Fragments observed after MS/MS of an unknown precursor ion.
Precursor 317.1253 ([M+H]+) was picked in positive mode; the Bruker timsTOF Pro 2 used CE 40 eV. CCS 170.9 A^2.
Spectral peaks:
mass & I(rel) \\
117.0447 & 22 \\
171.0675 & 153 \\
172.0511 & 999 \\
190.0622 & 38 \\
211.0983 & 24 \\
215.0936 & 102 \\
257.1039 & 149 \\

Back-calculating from [M+H]+, 317.1253 - 1.0073 yields a neutral mass of 316.1180 Da.
Formula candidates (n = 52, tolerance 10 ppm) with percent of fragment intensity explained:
C12H17FN4O5 -0.9 ppm, 98%
C13H21N2O5P -2.5 ppm, 100%
C15H16N4O4 +2.7 ppm, 100%
C14H21ClN2O4 -3.0 ppm, 99%
C15H16F4N2O -5.9 ppm, 100%
Candidate C15H16N4O4 preferred (+2.7 ppm, RDBE 10); candidates such as C13H21N2O5P achieve the same coverage only with more heteroatom kinds.
The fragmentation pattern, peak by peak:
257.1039 C13H13N4O2+, loss of acetic acid (C2H4O2)
215.0936 C11H11N4O+, loss of C4H6O3
172.0511 C9H6N3O+, loss of C6H11NO3
171.0675 C9H7N4+, loss of C6H10O4
Best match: O=C(O)CC1COCCN1C(=O)c1ncn(-c2ccccc2)n1 [C15H16N4O4]
